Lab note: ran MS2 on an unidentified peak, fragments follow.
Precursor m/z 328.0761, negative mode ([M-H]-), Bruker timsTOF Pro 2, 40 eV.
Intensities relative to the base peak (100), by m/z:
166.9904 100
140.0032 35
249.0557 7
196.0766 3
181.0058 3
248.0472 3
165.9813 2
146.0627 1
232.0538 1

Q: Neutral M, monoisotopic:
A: 329.0830
Q: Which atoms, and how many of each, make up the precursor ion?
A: C15H16ClFNO4-
Q: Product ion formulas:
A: 249.0557 C13H10FO4-, 166.9904 C8H4ClO2-, 140.0032 C7H5ClO-
Q: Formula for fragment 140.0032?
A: C7H5ClO-
Q: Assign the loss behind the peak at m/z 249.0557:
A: C2H6ClN
Q: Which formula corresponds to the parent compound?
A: C15H17ClFNO4
Q: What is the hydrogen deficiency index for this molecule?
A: 7
Q: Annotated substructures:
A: carboxylic acid, amide, methoxy, benzene ring, pyrrolidine, aryl chloride
Q: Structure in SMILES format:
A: COc1ccc(Cl)cc1CC(=O)N1CCC(CF)(C(=O)O)C1
